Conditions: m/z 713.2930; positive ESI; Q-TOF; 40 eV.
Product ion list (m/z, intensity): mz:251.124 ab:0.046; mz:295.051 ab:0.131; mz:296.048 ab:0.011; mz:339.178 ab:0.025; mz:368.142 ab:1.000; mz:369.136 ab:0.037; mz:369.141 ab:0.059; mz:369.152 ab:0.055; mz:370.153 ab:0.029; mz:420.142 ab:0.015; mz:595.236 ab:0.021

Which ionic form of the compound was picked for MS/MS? [2M+Na]+
State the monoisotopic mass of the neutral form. 345.1511
Candidate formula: C18H23N3O2S
Rings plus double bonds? 9
Report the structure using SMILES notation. c1(-c2ccccc2)[nH]c(SC(C)C(=O)N(C)C(C)C)nc(=O)c1C
